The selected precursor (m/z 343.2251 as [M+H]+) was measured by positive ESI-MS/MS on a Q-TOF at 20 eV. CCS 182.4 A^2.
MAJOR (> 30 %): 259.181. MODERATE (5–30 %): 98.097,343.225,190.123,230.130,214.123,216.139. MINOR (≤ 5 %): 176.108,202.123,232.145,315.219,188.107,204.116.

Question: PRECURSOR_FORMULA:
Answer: C18H27N6O+
Question: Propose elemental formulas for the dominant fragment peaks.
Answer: 259.181 C16H23N2O+, 216.139 C14H18NO+, 214.123 C14H16NO+, 190.123 C12H16NO+, 98.097 C6H12N+
Question: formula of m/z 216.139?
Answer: C14H18NO+
Question: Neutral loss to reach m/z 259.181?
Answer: C2H4N4
Question: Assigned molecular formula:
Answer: C18H26N6O
Question: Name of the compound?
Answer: 1-cyclopropyl-2-(3-methoxyphenyl)-N-[1-(1-methyl-1H-1,2,3,4-tetrazol-5-yl)ethyl]pyrrolidin-3-amine
Question: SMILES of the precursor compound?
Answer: COc1cccc(C2C(NC(C)c3nnnn3C)CCN2C2CC2)c1
